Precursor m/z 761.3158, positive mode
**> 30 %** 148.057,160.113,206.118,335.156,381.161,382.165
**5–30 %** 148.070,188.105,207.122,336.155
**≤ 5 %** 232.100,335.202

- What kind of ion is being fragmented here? [2M+H]+
- Composition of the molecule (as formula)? C22H21FN2O3
- Give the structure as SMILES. c1cc(F)cc2c(CC(=O)N3CCC(C(=O)O)(c4ccccc4)CC3)c[nH]c12
- Which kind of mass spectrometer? Bruker timsTOF Pro 2
- CE: 60 eV
- CCS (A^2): 269.2
